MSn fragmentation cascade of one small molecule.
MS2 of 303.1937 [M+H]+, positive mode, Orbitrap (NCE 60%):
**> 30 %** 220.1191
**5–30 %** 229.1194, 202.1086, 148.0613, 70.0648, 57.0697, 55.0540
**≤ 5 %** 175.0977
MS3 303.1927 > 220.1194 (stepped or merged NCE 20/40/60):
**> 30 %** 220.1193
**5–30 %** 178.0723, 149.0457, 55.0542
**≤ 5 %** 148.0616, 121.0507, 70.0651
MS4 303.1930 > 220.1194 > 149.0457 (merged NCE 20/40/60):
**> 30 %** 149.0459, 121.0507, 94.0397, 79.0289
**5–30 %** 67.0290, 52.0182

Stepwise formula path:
C15H23N6O+ -(C5H9N)-> C10H14N5O+
Empirical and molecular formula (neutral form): C15H22N6O. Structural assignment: CC(C)CNC(=O)c1nc(N2CCCC2)c2cnn(C)c2n1.
